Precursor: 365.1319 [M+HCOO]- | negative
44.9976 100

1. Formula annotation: C17H18F2N2O2
2. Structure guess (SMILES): c1cc(F)ccc1CNC(=O)NCC(OC)c1cccc(F)c1
3. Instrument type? Orbitrap ID-X
4. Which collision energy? NCE 60%
